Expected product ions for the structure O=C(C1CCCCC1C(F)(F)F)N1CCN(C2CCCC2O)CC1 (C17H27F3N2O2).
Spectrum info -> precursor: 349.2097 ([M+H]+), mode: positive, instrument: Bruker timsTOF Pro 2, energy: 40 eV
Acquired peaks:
strong (>30%): 111.061 131.068 [C7H9F2+] 151.074 [C7H10F3+] 171.150 [C9H19N2O+] 248.126 [C12H17F3NO+]
medium (5-30%): 87.092 [C4H11N2+] 109.046 110.097 [C7H12N+] 128.108 [C7H14NO+] 153.140 [C9H17N2+] 169.134 [C9H17N2O+] 222.110 [C10H15F3NO+] 288.157 [C15H21F3NO+] 306.167 [C15H23F3NO2+] 331.199 [C17H26F3N2O+] 349.210 [C17H28F3N2O2+]
CCS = 179.1
